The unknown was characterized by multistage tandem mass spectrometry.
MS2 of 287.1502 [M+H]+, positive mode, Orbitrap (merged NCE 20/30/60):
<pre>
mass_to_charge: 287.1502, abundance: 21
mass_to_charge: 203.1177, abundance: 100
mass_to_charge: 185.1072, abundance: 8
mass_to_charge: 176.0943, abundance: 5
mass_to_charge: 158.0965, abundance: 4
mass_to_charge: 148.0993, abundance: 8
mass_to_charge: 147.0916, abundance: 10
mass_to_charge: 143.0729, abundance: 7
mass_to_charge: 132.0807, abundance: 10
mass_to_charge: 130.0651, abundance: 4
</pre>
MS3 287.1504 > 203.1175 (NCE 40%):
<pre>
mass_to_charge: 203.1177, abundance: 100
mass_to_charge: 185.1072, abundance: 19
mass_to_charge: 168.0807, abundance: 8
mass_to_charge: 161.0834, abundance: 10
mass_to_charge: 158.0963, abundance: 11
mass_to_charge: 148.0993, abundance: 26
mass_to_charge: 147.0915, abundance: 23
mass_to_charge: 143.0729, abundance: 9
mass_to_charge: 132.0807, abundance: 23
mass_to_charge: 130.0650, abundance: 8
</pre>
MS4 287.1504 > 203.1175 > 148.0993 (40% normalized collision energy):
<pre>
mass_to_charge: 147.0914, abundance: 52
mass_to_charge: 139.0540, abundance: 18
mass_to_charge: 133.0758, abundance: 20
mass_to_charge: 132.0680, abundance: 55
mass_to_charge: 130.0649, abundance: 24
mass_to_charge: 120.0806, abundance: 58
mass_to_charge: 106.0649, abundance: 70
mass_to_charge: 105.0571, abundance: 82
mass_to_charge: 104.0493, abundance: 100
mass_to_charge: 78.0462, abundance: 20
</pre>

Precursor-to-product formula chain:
C15H19N4O2+ -(C3H4N2O)-> C12H15N2O+ -(C3H3O)-> C9H12N2+
Question: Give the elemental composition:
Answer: C15H18N4O2
Question: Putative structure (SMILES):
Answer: Cc1noc(C(C)Nc2ccc3c(c2)CCCC(=O)N3)n1
